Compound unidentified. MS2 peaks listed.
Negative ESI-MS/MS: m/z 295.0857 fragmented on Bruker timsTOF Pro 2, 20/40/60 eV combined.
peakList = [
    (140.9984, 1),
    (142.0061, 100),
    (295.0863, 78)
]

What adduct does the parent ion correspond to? [M-H]-
Determine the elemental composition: C14H17ClN2O3
Give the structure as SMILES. CCC1CC(C(=O)Nc2cccc(Cl)c2O)CC(=O)N1
